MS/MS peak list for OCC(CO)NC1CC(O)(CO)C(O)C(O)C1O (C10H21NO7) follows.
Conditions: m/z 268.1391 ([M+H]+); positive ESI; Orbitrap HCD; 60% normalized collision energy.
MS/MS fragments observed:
mz,intensity
44.0495,38
56.0494,33
57.0334,26
58.0650,21
60.0443,27
67.0541,94
68.0493,30
69.0333,30
70.0650,24
72.0443,32
74.0599,100
81.0334,26
83.0490,29
92.0705,42
94.0650,31
95.0490,85
98.0599,26
111.0440,44
116.0706,22
